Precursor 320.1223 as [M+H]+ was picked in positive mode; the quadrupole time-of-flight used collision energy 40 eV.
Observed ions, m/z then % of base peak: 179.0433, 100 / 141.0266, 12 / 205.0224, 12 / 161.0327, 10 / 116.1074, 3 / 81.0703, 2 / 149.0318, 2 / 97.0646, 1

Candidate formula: C13H16F3N3O3
Please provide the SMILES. O=C(NCC1CCCOC1)Nc1cc(C(F)(F)F)c[nH]c1=O
